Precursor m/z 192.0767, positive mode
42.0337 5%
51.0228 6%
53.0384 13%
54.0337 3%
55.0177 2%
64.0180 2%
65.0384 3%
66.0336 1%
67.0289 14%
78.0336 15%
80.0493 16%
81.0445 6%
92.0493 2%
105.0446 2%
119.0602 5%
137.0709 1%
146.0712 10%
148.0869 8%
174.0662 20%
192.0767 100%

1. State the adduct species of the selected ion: [M+H]+
2. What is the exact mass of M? 191.0695
3. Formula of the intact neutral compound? C9H9N3O2
4. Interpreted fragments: 174.0662 C9H8N3O+, 148.0869 C8H10N3+, 146.0712 C8H8N3+
5. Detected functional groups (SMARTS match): carboxylic acid, pyrazole, pyrimidine
6. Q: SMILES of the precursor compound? Cc1cc(C)n2nc(C(=O)O)cc2n1
7. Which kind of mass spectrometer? Orbitrap ID-X, MSn scans merged into one pseudo-MS2
8. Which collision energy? merged NCE 15/20/40/45/60
